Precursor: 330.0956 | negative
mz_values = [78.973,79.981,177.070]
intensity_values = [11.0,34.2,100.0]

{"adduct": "[M-H]-", "neutral_mass": "331.1024", "formula": "C13H21N3O3S2", "precursor_ion": "C13H20N3O3S2-", "fragments": "177.070 C6H13N2O2S-, 79.981 H2NO2S-, 78.973 HNO2S-", "smiles": "NS(=O)(=O)CC1CCN(C(=O)NCCc2cccs2)CC1", "instrument": "Bruker timsTOF Pro 2", "collision_energy": "40 eV", "ccs": "177.0"}
